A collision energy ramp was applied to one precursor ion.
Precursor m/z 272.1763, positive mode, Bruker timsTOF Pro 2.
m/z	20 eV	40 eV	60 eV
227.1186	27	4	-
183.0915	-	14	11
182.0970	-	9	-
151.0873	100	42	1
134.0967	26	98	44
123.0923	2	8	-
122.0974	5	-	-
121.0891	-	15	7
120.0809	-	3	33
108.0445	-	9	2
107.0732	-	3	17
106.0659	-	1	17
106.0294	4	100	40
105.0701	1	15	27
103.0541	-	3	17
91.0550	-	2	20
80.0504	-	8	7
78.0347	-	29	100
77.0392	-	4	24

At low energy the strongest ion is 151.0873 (C8H11N2O+), but at high energy 78.0347 (C5H4N+) outgrows it.
Q: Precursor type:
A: [M+H]+
Q: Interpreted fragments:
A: 227.1186 C14H15N2O+, 183.0915 C12H11N2+, 151.0873 C8H11N2O+, 134.0967 C9H12N+, 121.0891 C8H11N+, 120.0809 C8H10N+, 107.0732 C7H9N+, 106.0659 C7H8N+
Q: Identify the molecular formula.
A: C16H21N3O
Q: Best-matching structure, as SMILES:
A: Cc1cccc(N(C)Cc2ccc(C(=O)N(C)C)[nH]2)c1
